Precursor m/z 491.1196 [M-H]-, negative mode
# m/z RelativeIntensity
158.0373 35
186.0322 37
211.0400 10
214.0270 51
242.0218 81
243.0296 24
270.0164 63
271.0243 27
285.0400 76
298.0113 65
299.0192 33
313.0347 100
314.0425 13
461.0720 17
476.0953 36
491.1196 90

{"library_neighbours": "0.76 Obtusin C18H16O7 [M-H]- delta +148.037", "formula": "C23H24O12", "class": "Benzenoids > Anthracenes", "smiles": "COc1c(OC2OC(CO)C(O)C(O)C2O)cc2c(c1O)C(=O)c1c(cc(C)c(O)c1OC)C2=O", "name": "3-(beta-D-Glucopyranosyloxy)-1,7-dihydroxy-2,8-dimethoxy-6-methyl-9,10-anthracenedione", "reported_from": "Senna obtusifolia, Senna tora", "instrument": "Orbitrap ID-X, MSn scans merged into one pseudo-MS2", "collision_energy": "NCE 20/40/45/60 merged"}
